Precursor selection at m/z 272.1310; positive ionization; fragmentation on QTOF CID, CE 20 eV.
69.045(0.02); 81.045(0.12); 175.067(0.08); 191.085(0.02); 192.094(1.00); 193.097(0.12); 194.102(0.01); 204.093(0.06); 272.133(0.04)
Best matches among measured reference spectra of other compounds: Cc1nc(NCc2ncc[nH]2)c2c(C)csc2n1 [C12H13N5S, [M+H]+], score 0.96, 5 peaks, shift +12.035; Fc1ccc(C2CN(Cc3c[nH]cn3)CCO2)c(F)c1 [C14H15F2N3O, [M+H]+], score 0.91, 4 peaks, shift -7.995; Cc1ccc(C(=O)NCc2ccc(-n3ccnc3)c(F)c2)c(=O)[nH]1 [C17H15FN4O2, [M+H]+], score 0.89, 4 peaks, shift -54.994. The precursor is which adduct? [M+H]+. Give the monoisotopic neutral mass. 271.1233. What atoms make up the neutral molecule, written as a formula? C14H14FN5. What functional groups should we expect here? benzene ring, imidazole, pyrazole, aryl fluoride. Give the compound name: 1-(2-fluorophenyl)-N-[(1H-imidazol-2-yl)methyl]-5-methyl-1H-pyrazol-4-amine. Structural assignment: n1(-c2ccccc2F)ncc(NCc2ncc[nH]2)c1C.
